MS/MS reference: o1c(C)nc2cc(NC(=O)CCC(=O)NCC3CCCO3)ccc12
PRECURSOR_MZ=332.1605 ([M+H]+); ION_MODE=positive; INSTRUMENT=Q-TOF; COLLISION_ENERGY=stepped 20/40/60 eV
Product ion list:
dominant, above 30% of base peak:
184.098; 231.077
intermediate, 5-30%:
85.066; 100.040; 102.092; 108.045; 147.056; 149.072; 166.087; 190.051
minor, below 5%:
112.040; 154.087; 175.052; 185.072; 203.083
Ion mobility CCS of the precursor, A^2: 188.4
